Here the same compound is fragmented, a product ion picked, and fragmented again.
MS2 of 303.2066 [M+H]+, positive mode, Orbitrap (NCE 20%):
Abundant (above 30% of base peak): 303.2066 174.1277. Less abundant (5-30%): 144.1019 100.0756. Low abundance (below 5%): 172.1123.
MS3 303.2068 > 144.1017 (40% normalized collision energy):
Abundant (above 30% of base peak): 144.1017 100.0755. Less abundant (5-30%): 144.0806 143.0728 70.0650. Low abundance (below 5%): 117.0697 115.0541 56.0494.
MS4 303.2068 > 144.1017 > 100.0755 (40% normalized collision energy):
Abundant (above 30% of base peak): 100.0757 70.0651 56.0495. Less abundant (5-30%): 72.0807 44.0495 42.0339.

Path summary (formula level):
C18H27N2O2+ -(C11H13N)-> C7H14NO2+ -(C2H4O)-> C5H10NO+
Q: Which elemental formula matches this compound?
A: C18H26N2O2
Q: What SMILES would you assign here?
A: Cc1c(C)c2cc(C)ccc2n1CC(O)CN1CCOCC1
Q: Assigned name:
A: 1-(4-morpholinyl)-3-(2,3,5-trimethyl-1H-indol-1-yl)-2-propanol
